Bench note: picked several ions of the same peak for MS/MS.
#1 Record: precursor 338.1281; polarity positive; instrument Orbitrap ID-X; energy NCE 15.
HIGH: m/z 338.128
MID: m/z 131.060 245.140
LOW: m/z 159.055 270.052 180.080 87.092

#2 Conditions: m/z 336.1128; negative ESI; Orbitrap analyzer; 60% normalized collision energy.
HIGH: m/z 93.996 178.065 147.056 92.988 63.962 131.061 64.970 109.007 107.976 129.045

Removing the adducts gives 337.1208 from 338.1281 as [M+H]+; 337.1201 from 336.1128 as [M-H]-.
{"formula": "C14H19N5O3S", "fragments": "from the [M-H]- precursor, 178.065 C5H12N3O2S-; 131.061 C8H7N2-; 93.996 CH4NO2S-; 92.988 CH3NO2S-; 63.962 O2S-", "smiles": "CNS(=O)(=O)N1CCN(C(=O)Cc2c[nH]c3ncccc23)CC1"}
